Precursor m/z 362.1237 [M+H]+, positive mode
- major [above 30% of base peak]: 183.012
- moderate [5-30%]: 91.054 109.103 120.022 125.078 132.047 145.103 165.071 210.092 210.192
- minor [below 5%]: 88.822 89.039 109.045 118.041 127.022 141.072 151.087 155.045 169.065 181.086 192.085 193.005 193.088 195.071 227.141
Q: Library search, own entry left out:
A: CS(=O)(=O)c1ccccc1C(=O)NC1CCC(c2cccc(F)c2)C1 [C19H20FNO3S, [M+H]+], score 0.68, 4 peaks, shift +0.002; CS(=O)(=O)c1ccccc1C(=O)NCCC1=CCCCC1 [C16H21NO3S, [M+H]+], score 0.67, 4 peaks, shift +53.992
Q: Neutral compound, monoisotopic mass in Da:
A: 361.1159
Q: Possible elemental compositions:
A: C16H21F2NO4S (+1.4 ppm), C12H20FN7OS2 (+2.6 ppm), C9H16ClF4N9 (+3.0 ppm), C12H20N5O6P (+3.6 ppm), C13H23Cl2F2N3O2 (+8.0 ppm); 87 CHNOPSFCl formulas within 10 ppm
Q: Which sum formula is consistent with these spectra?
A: C16H21F2NO4S
Q: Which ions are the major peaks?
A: 132.047 C5H10NOS+; 109.103 C8H13+; 109.045 C7H6F+; 91.054 C7H7+
Q: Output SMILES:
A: O=C(O)C1CCCCCCC1NS(=O)(=O)c1ccc(C(F)F)cc1
Q: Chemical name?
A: 2-[4-(difluoromethyl)benzenesulfonamido]cyclooctane-1-carboxylic acid
Q: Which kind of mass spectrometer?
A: Bruker timsTOF Pro 2
Q: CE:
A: 40 eV
Q: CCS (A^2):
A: 258.0
